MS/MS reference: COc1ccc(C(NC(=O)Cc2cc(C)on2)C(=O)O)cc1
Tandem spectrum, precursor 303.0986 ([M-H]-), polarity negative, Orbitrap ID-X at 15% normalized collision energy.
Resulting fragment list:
w, below 5%: m/z 244.0847,232.0973,94.0294,82.0294
m, 5-30%: m/z 217.0977,204.1023,138.0429,96.0450,41.9981
s, above 30% of base peak: m/z 259.1082
